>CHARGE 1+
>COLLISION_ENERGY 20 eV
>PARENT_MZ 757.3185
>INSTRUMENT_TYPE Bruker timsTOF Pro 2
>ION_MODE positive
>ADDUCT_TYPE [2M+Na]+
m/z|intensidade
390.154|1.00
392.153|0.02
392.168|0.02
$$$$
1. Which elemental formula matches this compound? C19H21N5O3
2. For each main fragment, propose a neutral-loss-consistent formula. 390.154 C19H21N5NaO3+
